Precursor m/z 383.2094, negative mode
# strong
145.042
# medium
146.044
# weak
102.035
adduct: [M-H]-
candidate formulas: C21H28N4O3 (+1.4 ppm), C15H30F2N4O5 (-4.6 ppm), C19H35F3S2 (+9.0 ppm); 58 CHNOPSFCl formulas within 10 ppm
formula: C21H28N4O3
precursor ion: C21H27N4O3-
fragments: 145.042 C8H5N2O-
groups: amide, alcohol, tertiary amine, benzene ring, piperidine, pyrimidine
smiles: C1CCC(O)(CN2CCC(NC(=O)c3nc4ccccc4c(=O)[nH]3)CC2)CC1
name: N-{1-[(1-hydroxycyclohexyl)methyl]piperidin-4-yl}-4-oxo-3,4-dihydroquinazoline-2-carboxamide
instrument: Bruker timsTOF Pro 2
collision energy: 60 eV
ccs: 207.5
